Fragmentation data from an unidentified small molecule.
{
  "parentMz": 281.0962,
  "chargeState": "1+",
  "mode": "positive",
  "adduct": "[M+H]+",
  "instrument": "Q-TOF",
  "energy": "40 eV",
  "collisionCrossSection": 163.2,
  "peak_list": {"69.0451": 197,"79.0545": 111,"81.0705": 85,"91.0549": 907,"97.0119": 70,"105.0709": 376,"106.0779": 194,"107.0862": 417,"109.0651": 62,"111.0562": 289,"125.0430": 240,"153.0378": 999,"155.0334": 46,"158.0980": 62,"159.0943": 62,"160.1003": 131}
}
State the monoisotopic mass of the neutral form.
280.0882
Major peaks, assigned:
153.0378 C8H9OS+, 125.0430 C7H9S+, 111.0562 C5H7N2O+, 107.0862 C8H11+, 106.0779 C8H10+, 105.0709 C8H9+, 91.0549 C7H7+, 69.0451 C3H5N2+
Elemental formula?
C13H16N2O3S
IHD?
7
Functional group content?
benzene ring
Identify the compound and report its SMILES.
c1(C)cc(S(=O)(=O)C(C)c2noc(C)n2)ccc1C
